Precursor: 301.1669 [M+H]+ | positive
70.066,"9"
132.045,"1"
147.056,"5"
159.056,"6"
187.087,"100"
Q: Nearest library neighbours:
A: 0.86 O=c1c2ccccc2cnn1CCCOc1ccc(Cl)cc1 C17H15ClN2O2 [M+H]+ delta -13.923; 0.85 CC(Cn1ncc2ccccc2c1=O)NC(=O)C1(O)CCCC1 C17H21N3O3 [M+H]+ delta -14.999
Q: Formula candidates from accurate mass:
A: C9H20N10S (+1.0 ppm), C14H25N2O3P (-2.2 ppm), C16H20N4O2 (+3.3 ppm), C11H26FN2O4P (-6.0 ppm); 24 CHNOPSFCl formulas within 10 ppm
Q: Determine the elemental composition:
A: C16H20N4O2
Q: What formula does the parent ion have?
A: C16H21N4O2+
Q: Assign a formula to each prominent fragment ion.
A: 187.087 C11H11N2O+, 159.056 C9H7N2O+, 147.056 C8H7N2O+, 70.066 C4H8N+
Q: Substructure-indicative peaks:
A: 70.066 = pyrrolinium (proline/pyrrolidine immonium)
Q: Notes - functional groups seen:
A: amide, secondary amine, benzene ring, pyrrolidine
Q: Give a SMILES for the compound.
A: CC(Cn1ncc2ccccc2c1=O)NC(=O)C1CCCN1
Q: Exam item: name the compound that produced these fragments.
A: N-[1-(1-oxo-1,2-dihydrophthalazin-2-yl)propan-2-yl]pyrrolidine-2-carboxamide
Q: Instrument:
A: Bruker timsTOF Pro 2
Q: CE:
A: 40 eV
Q: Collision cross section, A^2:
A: 169.6
